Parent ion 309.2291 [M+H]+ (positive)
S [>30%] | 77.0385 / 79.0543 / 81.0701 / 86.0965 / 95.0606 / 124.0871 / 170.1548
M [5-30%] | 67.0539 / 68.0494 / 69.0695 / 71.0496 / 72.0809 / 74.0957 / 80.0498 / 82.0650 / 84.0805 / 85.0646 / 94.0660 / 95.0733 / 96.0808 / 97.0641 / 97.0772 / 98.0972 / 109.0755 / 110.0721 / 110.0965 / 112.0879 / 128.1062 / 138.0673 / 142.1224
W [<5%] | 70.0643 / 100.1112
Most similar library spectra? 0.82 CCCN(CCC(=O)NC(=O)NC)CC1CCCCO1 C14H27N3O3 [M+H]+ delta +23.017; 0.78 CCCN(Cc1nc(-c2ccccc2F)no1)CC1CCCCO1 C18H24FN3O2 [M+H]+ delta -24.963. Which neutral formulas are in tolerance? C13H29FN4O3 (-1.8 ppm), C16H28N4O2 (+1.9 ppm), C14H33N2O3P (-3.4 ppm), C15H33ClN2O2 (-4.0 ppm), C9H25FN10O (+6.9 ppm); 11 CHNOPSFCl formulas within 10 ppm. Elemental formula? C16H28N4O2. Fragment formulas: 170.1548 C10H20NO+; 124.0871 C6H10N3+; 112.0879 C5H10N3+; 95.0606 C5H7N2+; 86.0965 C5H12N+; 81.0701 C6H9+; 79.0543 C6H7+; 72.0809 C4H10N+. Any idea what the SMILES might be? CCCN(CC(=O)Nc1c(C)n[nH]c1C)CC1CCCCO1. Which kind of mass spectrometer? Bruker timsTOF Pro 2. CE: 60 eV. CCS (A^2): 177.3.
